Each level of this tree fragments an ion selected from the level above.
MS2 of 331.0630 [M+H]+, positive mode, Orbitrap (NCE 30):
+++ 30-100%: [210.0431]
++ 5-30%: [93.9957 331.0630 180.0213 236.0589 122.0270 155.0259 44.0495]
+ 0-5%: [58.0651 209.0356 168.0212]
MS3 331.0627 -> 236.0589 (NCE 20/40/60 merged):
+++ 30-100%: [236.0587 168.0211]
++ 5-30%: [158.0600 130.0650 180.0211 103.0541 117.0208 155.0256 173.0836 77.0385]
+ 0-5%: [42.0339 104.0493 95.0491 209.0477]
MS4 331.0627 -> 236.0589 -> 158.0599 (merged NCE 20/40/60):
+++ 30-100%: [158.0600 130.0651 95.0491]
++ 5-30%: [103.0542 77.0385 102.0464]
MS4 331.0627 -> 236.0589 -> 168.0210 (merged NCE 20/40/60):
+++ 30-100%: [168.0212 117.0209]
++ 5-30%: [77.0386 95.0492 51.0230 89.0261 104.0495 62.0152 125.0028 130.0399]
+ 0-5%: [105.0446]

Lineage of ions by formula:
C12H16ClN4O3S+ -(CH5NO2S)-> C11H11ClN3O+
- what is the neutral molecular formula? C12H15ClN4O3S
- Structure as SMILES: c1(-c2ccc(OC)cc2Cl)cn(CCS(=O)(=O)NC)nn1
